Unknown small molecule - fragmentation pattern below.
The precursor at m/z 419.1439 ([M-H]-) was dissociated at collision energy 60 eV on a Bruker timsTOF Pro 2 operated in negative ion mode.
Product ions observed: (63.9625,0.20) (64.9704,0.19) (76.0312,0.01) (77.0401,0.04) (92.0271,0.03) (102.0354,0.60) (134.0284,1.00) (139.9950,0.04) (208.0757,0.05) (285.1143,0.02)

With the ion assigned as [M-H]-, the free molecule has mass 419.1439 + 1.0073 = 420.1512.
Formula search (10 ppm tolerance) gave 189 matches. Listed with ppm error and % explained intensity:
C15H26FN6O3PS +0.7 ppm, 100%
C24H24N2O3S +1.0 ppm, 100%
C21H25FN2O4S -1.7 ppm, 100%
C14H22F2N8O3S +1.9 ppm, 100%
Equal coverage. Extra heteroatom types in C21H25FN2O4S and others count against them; C24H24N2O3S stands (+1.0 ppm, RDBE 14).
How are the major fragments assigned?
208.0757 C14H10NO-, loss of C10H13NO2S
139.9950 C6H4O2S-, loss of C18H19N2O
134.0284 C4H8NO2S-, loss of C20H15NO
102.0354 C7H4N-, loss of C17H19NO3S
77.0401 C6H5-, loss of C18H18N2O3S
64.9704 HO2S-, loss of C24H22N2O
63.9625 O2S-, loss of C24H23N2O
Structural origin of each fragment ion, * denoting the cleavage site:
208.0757 *C(=O)NC(c1ccccc1)c1ccccc1
139.9950 *c1cccc(S(*)(=O)=O)c1
134.0284 *S(=O)(=O)N1CCCC1
Our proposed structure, O=C(NC(c1ccccc1)c1ccccc1)c1cccc(S(=O)(=O)N2CCCC2)c1, matches the formula C24H24N2O3S.
